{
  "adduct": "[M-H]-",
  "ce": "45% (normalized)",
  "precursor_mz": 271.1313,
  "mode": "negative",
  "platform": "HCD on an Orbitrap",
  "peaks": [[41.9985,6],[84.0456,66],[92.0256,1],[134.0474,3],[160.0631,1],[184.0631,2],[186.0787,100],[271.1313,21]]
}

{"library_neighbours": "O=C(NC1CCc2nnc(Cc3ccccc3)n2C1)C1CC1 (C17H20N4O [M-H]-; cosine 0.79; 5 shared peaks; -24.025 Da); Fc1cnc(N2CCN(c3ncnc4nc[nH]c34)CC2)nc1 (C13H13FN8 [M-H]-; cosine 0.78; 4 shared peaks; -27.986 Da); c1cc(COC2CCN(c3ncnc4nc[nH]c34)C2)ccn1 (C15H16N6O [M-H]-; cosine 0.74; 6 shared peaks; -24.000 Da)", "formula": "C13H16N6O", "precursor_ion": "C13H15N6O-", "groups": "lactam; pyrrolidine; imidazole; pyrimidine", "smiles": "O=C1CCCN1C1CCN(c2ncnc3nc[nH]c23)C1"}
